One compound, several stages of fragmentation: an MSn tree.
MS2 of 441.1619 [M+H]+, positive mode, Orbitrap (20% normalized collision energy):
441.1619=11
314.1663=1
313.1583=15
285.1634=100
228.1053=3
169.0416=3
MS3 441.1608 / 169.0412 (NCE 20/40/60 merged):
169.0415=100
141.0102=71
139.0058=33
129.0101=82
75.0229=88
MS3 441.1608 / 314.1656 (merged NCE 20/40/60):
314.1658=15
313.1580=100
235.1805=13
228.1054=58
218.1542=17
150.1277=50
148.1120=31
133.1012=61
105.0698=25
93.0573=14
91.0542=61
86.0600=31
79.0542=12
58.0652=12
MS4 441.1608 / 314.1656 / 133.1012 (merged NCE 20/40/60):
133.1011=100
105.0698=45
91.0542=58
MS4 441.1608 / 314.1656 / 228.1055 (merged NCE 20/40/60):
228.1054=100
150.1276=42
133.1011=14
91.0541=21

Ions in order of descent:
C21H30ClN2O4S+, minus C12H20N2O3S gives C9H10ClO+
Formula: C21H29ClN2O4S
Smiles: CC(C)(Oc1ccc(Cl)cc1)C(=O)NC1C2CC3CC1CC(NS(C)(=O)=O)(C3)C2
